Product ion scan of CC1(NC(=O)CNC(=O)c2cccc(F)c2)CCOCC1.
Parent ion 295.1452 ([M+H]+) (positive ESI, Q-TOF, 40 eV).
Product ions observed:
- s [30-100%]: 123.024
- m [5-30%]: 95.029,152.052
- w [0-5%]: 180.046
